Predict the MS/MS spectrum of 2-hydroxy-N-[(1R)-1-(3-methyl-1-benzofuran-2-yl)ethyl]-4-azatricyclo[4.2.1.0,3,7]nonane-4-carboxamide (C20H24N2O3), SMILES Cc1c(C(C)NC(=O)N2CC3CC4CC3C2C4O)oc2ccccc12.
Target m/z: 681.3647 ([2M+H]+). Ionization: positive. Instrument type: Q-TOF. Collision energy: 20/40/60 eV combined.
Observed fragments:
medium, 5-30% | 159.0807 [C11H11O+]
tall, 30-100% | 166.0871 [C9H12NO2+]	209.1296 [C11H17N2O2+]	341.1868 [C20H25N2O3+]
Collision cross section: 246.1
